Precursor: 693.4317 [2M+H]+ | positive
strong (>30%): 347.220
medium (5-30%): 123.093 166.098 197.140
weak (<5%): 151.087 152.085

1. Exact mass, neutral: 346.2117
2. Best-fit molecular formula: C17H26N6O2
3. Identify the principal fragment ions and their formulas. 347.220 C17H27N6O2+, 197.140 C9H17N4O+, 166.098 C8H12N3O+, 123.093 C7H11N2+
4. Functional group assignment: amide; pyrazole
5. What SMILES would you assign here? n1c(C)c(CC(=O)N(C)CC2OCCC2c2nc(C)n[nH]2)c(C)n1C
6. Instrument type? Bruker timsTOF Pro 2
7. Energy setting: stepped 20/40/60 eV
8. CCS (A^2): 266.1
